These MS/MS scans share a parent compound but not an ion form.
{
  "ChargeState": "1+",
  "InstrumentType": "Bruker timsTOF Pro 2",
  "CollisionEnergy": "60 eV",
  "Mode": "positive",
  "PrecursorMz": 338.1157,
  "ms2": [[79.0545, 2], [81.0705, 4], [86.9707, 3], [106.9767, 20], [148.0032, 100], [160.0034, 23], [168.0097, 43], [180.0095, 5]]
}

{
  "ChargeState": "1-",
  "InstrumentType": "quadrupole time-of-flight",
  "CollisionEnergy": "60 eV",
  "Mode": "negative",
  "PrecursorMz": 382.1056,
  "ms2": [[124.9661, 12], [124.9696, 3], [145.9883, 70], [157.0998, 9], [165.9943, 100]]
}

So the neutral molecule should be 337.1084 from 338.1157 as [M+H]+, 337.1074 from 382.1056 as [M+HCOO]-.
{"formula": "C13H18F3N3O2S", "fragments": "from the [M+H]+ precursor, 180.0095 C6H5F3NS+; 168.0097 C5H5F3NS+; 148.0032 C5H4F2NS+; 81.0705 C6H9+", "smiles": "O=C(NCCc1nc(C(F)(F)F)cs1)NC1CCC(O)CC1"}
